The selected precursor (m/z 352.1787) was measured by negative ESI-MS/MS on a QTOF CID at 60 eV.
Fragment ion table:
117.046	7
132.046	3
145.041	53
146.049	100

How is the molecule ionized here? [M-H]-. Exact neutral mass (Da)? 353.1852. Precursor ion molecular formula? C19H22N5O2-. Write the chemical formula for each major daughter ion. 145.041 C8H5N2O-; 117.046 C7H5N2-. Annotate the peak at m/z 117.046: C7H5N2-. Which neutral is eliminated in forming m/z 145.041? C11H17N3O. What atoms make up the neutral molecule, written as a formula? C19H23N5O2. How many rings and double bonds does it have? 11. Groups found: lactam, benzene ring, pyrazole. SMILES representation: Cc1ccc2oc(NCC3CCC(=O)N(C)C3c3cnn(C)c3)nc2c1.
